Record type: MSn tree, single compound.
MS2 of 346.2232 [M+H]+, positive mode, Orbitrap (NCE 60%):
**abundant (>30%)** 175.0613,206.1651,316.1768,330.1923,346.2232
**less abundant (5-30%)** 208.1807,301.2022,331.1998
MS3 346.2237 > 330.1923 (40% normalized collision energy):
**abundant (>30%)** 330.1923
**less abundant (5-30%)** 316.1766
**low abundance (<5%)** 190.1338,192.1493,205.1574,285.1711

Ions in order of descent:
C18H28N5O2+ -(CH4)-> C17H24N5O2+
Q: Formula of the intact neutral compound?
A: C18H27N5O2
Q: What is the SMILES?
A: CC(C)c1nc(N2CCCC3(C2)NC(=O)NC3=O)cc(C(C)(C)C)n1
